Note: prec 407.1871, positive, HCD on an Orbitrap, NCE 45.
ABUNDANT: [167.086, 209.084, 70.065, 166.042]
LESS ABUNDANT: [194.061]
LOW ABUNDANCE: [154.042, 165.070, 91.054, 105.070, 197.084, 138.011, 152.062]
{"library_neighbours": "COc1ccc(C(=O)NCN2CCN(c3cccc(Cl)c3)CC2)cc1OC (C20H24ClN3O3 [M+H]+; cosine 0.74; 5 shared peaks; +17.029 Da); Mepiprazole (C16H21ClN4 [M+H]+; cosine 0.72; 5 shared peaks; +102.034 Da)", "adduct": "[M+H]+", "formula": "C25H27ClN2O", "fragments": "209.084 C11H14ClN2+; 167.086 C13H11+; 166.042 C9H9ClN+; 165.070 C13H9+; 154.042 C8H9ClN+; 91.054 C7H7+; 70.065 C4H8N+", "diagnostic_ions": "91.054 = benzyl/tropylium", "class": "Diphenylmethanes", "groups": "alcohol, tertiary amine, aniline nitrogen, benzene ring, piperazine, aryl chloride", "smiles": "OC(CN1CCN(c2cccc(Cl)c2)CC1)C(c1ccccc1)c1ccccc1"}
